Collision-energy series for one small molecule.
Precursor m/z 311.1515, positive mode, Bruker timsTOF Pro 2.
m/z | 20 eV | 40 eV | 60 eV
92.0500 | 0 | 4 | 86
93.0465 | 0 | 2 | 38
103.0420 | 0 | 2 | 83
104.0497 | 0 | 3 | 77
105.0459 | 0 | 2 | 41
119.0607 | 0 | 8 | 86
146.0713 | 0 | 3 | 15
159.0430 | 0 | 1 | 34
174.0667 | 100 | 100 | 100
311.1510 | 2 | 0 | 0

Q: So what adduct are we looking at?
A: [M+H]+
Q: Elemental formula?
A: C17H18N4O2
Q: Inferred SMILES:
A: CCOc1ccc(NC(=O)c2cnn(C)c2-n2cccc2)cc1
